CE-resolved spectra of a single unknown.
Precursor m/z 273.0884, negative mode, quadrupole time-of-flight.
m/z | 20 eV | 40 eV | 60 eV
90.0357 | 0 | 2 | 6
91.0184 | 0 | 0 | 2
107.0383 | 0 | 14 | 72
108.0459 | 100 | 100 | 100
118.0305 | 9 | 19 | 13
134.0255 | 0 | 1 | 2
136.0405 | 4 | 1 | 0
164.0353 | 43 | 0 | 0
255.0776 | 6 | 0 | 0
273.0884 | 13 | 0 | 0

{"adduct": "[M-H]-", "fragments": "164.0353 C8H6NO3-, 118.0305 C7H4NO-, 108.0459 C6H6NO-, 107.0383 C6H5NO-", "formula": "C14H14N2O4", "name": "2-[(furan-3-yl)formamido]-N-(2-hydroxyphenyl)propanamide", "smiles": "CC(NC(=O)c1ccoc1)C(=O)Nc1ccccc1O"}
